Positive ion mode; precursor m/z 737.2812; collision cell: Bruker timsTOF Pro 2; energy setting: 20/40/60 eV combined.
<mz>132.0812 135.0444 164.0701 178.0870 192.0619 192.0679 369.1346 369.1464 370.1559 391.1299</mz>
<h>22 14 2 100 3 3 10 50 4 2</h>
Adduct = [2M+H]+
Neutral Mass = 368.1372
Formula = C20H20N2O5
Fragments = 369.1464 C20H21N2O5+, 178.0870 C10H12NO2+, 132.0812 C9H10N+
Rdbe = 12
Smiles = N(CC(=O)N1CCc2ccccc2C1C(=O)O)C(=O)c1cccc(OC)c1
Name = 2-{2-[(3-methoxyphenyl)formamido]acetyl}-1,2,3,4-tetrahydroisoquinoline-1-carboxylic acid
